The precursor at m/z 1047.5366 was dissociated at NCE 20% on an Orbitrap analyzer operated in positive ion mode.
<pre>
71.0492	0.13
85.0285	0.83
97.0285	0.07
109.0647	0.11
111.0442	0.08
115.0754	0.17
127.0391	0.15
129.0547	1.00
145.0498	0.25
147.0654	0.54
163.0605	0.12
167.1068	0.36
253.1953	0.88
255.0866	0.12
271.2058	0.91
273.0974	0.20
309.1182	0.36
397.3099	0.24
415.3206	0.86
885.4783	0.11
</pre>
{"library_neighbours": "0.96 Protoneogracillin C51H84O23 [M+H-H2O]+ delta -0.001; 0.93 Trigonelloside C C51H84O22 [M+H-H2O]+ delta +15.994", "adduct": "[M+H-H2O]+", "formula": "C51H84O23", "class": "Lipids and lipid-like molecules > Steroids and steroid derivatives > Steroidal glycosides", "np_class": "Terpenoids; Steroids; Furostane steroids", "smiles": "CC(CCC1(O)OC2CC3C4CC=C5CC(OC6OC(CO)C(OC7OC(CO)C(O)C(O)C7O)C(O)C6OC6OC(C)C(O)C(O)C6O)CCC5(C)C4CCC3(C)C2C1C)COC1OC(CO)C(O)C(O)C1O", "name": "Protodeltonin", "reported_from": "Balanites aegyptiaca, Trigonella foenum-graecum and 6 more"}
